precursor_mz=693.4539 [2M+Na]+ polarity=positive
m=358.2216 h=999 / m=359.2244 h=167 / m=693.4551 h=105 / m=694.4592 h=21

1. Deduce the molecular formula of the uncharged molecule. C17H29N5O2
2. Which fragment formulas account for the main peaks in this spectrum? 358.2216 C17H29N5NaO2+
3. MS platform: Bruker timsTOF Pro 2
4. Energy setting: 20/40/60 eV combined
5. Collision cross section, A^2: 267.6
